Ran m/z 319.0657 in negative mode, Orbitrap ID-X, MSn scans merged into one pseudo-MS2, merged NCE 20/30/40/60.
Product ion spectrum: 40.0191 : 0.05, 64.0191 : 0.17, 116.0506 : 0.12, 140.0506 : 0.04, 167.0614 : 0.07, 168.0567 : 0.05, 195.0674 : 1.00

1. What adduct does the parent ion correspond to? [M-H]-
2. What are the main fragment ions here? 195.0674 C11H7N4-
3. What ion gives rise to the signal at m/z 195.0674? C11H7N4-
4. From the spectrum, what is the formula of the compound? C17H12N4OS
5. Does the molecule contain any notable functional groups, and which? phenol, benzene ring
6. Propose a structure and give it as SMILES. Oc1ccc(Sc2ccc3nnc(-c4ccccc4)n3n2)cc1
